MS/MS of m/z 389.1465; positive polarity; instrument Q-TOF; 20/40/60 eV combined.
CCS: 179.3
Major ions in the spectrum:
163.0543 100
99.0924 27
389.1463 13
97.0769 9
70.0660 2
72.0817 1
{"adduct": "[M+H]+", "formula": "C16H22F2N4O3S", "smiles": "CN1CCN(S(=O)(=O)N2CCN(C(=O)c3cc(F)ccc3F)CC2)CC1"}
